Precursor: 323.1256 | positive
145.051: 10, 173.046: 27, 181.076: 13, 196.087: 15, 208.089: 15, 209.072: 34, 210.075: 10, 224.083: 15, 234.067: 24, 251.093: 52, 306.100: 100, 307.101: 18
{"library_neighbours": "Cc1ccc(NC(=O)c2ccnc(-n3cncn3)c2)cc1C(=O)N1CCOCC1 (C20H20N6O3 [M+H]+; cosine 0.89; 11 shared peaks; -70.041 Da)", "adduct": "[M+H]+", "formula": "C16H14N6O2", "neutral_losses": "H3N (ammonia) to 306.100", "smiles": "c1(C)ccc(C(N)=O)cc1NC(=O)c1ccnc(-n2cncn2)c1", "instrument": "Bruker timsTOF Pro 2", "collision_energy": "40 eV", "ccs": "143.4"}
